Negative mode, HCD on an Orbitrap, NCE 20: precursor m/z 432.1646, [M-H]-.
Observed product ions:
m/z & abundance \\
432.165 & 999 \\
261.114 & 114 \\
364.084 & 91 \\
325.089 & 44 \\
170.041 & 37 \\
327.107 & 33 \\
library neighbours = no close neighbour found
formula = C24H21F2N5O
fragments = 327.107 C17H13F2N4O-, 261.114 C16H13N4-, 170.041 C11H5FN-
smiles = c1(F)ccc(F)c(C(=O)N2CCC3(C2)Nc2cccnc2N=C3NCc2ccccc2)c1
